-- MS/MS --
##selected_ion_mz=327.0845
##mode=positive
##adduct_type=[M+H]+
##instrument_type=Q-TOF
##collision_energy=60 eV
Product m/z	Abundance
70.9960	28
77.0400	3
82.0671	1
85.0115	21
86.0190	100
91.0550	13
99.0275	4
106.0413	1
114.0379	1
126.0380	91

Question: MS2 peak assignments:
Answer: 126.0380 C6H8NS+, 91.0550 C7H7+
Question: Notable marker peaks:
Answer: 77.0400 = phenyl
Question: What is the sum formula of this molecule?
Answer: C14H18N2O3S2
Question: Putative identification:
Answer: N-[(4,5-dimethyl-1,3-thiazol-2-yl)methyl]-2-methoxy-5-methylbenzene-1-sulfonamide
Question: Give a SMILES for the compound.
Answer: COc1ccc(C)cc1S(=O)(=O)NCc1nc(C)c(C)s1
